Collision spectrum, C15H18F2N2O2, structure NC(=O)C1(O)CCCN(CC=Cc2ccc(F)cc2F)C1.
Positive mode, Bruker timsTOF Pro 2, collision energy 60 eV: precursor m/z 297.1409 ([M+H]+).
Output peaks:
strong (>30%): 127.036 133.045 151.036
medium (5-30%): 107.030 153.051
weak (<5%): 83.029 101.020
CCS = 170.8
